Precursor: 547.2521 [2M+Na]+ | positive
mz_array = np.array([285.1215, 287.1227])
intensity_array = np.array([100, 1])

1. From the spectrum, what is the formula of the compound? C14H18N2O3
2. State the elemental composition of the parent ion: C28H36N4NaO6+
3. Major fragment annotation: 285.1215 C14H18N2NaO3+
4. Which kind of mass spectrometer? Bruker timsTOF Pro 2
5. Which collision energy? 20 eV
6. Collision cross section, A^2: 223.0
